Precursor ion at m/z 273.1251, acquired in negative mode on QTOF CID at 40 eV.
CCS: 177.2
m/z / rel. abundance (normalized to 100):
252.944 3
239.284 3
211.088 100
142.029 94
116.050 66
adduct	[M-H]-
candidate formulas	C10H21F3N2OS (-1.1 ppm), C15H18N2O3 (+2.3 ppm), C10H19ClN6O (+5.4 ppm), C9H20F2N2O5 (-6.0 ppm), C12H22N2O3S (-10.0 ppm); 19 CHNOPSFCl formulas within 10 ppm
formula	C15H18N2O3
precursor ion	C15H17N2O3-
smiles	COC1CC(CO)N(C(=O)Cc2ccc(C#N)cc2)C1
